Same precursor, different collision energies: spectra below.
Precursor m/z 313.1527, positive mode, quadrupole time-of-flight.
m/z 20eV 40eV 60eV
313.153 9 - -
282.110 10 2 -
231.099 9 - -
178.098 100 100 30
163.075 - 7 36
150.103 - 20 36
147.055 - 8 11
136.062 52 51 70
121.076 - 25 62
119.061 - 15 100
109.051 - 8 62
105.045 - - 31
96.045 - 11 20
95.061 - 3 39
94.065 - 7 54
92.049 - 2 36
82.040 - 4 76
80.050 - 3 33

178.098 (C9H12N3O+) rules the low-energy spectrum, and 119.061 (C7H7N2+) rules the high-energy one.
1. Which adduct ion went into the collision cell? [M+H]+
2. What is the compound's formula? C14H16N8O
3. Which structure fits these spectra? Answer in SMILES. CN1C(=O)CC(Nc2nccn3cnnc23)C1c1ccnn1C
